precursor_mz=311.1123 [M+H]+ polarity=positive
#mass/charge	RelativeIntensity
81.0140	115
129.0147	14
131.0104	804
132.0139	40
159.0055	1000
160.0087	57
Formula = C14H13F3N4O
Precursor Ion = C14H14F3N4O+
Smiles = O=C(c1cc(F)c(F)cc1F)N1CCC(n2ccnn2)CC1
Instrument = Bruker timsTOF Pro 2
Collision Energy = 60 eV
Ccs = 173.8
